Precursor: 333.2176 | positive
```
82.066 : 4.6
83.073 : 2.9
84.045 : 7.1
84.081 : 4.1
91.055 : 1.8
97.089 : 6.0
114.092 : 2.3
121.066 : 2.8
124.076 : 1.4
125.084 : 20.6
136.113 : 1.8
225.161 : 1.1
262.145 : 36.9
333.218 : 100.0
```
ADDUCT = [M+H]+
NEUTRAL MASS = 332.2100
CANDIDATE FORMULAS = C19H28N2O3 (+1.0 ppm), C12H28N8OS (-1.1 ppm), C16H29FN2O4 (-2.4 ppm), C14H28F4N2O2 (+4.9 ppm), C19H31ClF2 (+6.3 ppm); 18 CHNOPSFCl formulas within 10 ppm
FORMULA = C19H28N2O3
PRECURSOR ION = C19H29N2O3+
GROUPS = amide, methoxy, tertiary amine, benzene ring, pyrrolidine
SMILES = COC1CC(CN2CCCC2)N(C(=O)COc2cccc(C)c2)C1
INSTRUMENT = Bruker timsTOF Pro 2
COLLISION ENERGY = stepped 20/40/60 eV
CCS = 178.7
